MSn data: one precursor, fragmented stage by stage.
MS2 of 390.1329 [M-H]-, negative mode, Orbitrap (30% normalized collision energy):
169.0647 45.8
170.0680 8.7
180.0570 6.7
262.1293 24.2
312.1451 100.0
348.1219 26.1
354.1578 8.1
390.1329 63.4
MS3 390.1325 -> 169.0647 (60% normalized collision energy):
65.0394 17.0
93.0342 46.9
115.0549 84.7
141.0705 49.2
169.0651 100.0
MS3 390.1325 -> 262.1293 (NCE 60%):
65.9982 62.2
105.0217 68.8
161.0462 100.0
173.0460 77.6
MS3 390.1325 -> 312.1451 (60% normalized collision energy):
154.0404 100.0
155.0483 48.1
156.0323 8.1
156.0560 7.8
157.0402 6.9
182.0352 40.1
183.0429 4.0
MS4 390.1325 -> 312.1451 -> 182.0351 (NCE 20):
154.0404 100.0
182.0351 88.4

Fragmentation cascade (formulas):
C18H21ClN5O3- -(C8H14ClN2O3)-> C10H7N3-
C18H21ClN5O3- -(C6H5ClO)-> C12H16N5O2-
C18H21ClN5O3- -(C2H3ClO)-> C16H18N5O2- -(C6H14N2O)-> C10H4N3O-
Question: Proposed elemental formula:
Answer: C18H22ClN5O3
Question: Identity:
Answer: N-[2-(2-chlorophenyl)-4-[4-(2-hydroxyethyl)piperazine-1-carbonyl]pyrazol-3-yl]acetamide
Question: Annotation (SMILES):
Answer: CC(=O)Nc1c(C(=O)N2CCN(CCO)CC2)cnn1-c1ccccc1Cl
